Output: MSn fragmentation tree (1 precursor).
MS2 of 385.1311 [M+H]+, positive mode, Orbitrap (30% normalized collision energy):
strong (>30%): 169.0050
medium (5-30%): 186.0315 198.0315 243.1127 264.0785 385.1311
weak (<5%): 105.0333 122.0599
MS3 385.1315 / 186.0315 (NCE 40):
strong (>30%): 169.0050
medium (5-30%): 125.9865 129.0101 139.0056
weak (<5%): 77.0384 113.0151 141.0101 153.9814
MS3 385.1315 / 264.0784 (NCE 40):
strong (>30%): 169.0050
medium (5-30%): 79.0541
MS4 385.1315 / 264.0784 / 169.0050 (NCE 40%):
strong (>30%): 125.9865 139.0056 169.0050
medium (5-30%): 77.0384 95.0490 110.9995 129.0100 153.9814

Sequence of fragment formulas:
C21H22ClN2O3+, minus C13H13NO gives C8H9ClNO2+
C21H22ClN2O3+, minus C7H7NO gives C14H15ClNO2+, minus C6H9N gives C8H6ClO2+
1. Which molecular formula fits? C21H21ClN2O3
2. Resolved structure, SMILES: COc1cc(Cl)ccc1C(=O)N1CC2CC(NC(=O)c3ccccc3)C1C2
